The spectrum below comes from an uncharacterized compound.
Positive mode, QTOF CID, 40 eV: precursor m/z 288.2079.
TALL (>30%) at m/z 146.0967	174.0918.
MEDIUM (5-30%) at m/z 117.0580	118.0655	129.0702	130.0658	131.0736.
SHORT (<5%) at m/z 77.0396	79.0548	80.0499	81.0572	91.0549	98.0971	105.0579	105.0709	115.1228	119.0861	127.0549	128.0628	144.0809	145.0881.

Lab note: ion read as [M+H]+, so M = 288.2079 - 1.0073 = 287.2006 Da.
A 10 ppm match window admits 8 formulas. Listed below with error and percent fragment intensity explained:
C14H26FN3O2 -1.0 ppm, 6%
C17H25N3O +3.0 ppm, 100%
C7H23F2N9O +4.4 ppm, 28%
C12H25F4N3 +7.5 ppm, 18%
C10H22FN9 +8.4 ppm, 42%
Consensus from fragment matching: C17H25N3O (+3.0 ppm error, RDBE 7).
Candidate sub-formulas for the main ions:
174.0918 C11H12NO+, loss of C6H14N2
146.0967 C10H12N+, loss of C7H14N2O
144.0809 C10H10N+, loss of C7H16N2O
131.0736 C9H9N+, loss of C8H17N2O
130.0658 C9H8N+, loss of C8H18N2O
129.0702 C10H9+, loss of C7H17N3O
118.0655 C8H8N+, loss of C9H18N2O
117.0580 C8H7N+, loss of C9H19N2O
105.0579 C7H7N+, loss of C10H19N2O
Bond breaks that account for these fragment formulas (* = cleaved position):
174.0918 *C(=O)c1cc(C2CC2)[nH]c1C1CC1
146.0967 *c1cc(C2CC2)[nH]c1C1CC1
144.0809 *c1cc(C2CC2)[nH]c1C1CC1
Thus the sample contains 2,5-dicyclopropyl-N-[(1-methylpyrrolidin-3-yl)methyl]-1H-pyrrole-3-carboxamide (C17H25N3O), drawn as CN1CCC(CNC(=O)c2cc(C3CC3)[nH]c2C2CC2)C1.
Stereochemistry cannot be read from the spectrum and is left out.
